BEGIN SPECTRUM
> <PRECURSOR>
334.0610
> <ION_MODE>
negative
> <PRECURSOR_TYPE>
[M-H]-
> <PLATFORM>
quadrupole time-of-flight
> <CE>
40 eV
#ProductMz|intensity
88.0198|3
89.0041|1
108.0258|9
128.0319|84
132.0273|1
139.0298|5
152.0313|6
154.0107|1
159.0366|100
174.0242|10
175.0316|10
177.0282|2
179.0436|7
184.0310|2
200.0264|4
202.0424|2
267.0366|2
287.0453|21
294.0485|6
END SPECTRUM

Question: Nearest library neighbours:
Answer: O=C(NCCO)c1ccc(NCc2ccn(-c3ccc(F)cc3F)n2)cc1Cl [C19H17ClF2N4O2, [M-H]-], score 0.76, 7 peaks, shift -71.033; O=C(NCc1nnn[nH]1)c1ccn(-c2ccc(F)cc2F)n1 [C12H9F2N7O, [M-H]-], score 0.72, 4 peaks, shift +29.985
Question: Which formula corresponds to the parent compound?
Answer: C16H9F4N3O
Question: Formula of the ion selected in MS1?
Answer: C16H8F4N3O-
Question: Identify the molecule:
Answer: 1-(2,4-difluorophenyl)-N-(2,5-difluorophenyl)-1H-pyrazole-4-carboxamide
Question: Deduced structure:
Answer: O=C(Nc1cc(F)ccc1F)c1cnn(-c2ccc(F)cc2F)c1
